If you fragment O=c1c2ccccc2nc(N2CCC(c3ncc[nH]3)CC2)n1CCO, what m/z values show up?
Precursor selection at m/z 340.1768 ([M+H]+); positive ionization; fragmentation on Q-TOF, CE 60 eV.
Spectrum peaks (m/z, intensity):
146.0244 100
90.0346 19
189.0667 9
145.0406 5
135.0925 3
118.0296 2
Collision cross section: 174.0
